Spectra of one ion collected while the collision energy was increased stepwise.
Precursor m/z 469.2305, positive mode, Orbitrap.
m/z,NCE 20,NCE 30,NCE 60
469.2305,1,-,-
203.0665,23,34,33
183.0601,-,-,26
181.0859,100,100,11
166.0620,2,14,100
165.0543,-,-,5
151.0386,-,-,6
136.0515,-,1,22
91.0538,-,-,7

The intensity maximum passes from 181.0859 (C10H13O3+) at low energy to 166.0620 (C9H10O3+) at high energy.
adduct: [M+H]+
fragments: 203.0665 C13H9F2+; 183.0601 C13H8F+; 181.0859 C10H13O3+; 166.0620 C9H10O3+; 136.0515 C8H8O2+
formula: C27H30F2N2O3
class: Benzene and substituted derivatives / Diphenylmethanes
smiles: COc1ccc(CN2CCN(C(c3ccc(F)cc3)c3ccc(F)cc3)CC2)c(OC)c1OC
name: lomerizine
